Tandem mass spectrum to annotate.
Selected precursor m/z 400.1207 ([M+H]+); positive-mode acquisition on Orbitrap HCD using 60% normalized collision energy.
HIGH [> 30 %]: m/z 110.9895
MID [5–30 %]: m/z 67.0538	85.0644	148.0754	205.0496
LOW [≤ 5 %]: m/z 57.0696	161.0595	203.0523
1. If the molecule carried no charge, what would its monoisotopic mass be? 399.1140
2. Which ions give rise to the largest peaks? 161.0595 C10H9O2+, 148.0754 C9H10NO+, 110.9895 C5H3OS+, 85.0644 C5H9O+, 67.0538 C5H7+
3. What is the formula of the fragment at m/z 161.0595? C10H9O2+
4. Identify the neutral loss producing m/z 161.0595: C11H13NO3S
5. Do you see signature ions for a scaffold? 57.0696 = butyl cation
6. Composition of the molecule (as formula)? C21H21NO5S
7. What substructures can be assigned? lactam; ketone; methoxy; benzene ring; thiophene
8. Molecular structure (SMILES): c1c(OC)cccc1C1C(C(=O)c2cccs2)=C(O)C(=O)N1CC1CCCO1
